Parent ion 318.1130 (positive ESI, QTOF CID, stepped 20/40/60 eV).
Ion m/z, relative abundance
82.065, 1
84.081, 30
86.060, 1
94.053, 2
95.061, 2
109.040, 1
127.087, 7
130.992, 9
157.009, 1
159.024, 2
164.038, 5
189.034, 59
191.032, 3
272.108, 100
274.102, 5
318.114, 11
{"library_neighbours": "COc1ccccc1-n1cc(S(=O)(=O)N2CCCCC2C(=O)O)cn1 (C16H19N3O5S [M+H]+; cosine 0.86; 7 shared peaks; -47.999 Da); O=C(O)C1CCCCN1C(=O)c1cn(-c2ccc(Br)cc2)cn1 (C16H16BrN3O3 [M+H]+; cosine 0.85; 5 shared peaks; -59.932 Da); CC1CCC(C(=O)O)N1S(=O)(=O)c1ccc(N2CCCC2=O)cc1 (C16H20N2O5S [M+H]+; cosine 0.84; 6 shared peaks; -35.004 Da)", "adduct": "[M+H]+", "formula": "C12H19N3O5S", "fragments": "272.108 C11H18N3O3S+, 189.034 C6H9N2O3S+, 130.992 C3H3N2O2S+, 127.087 C6H11N2O+, 84.081 C5H10N+", "diagnostic_ions": "84.081 = tetrahydropyridinium (piperidine type)", "name": "1-{[1-(2-methoxyethyl)-1H-pyrazol-4-yl]sulfonyl}piperidine-2-carboxylic acid", "smiles": "COCCn1cc(S(=O)(=O)N2CCCCC2C(=O)O)cn1"}
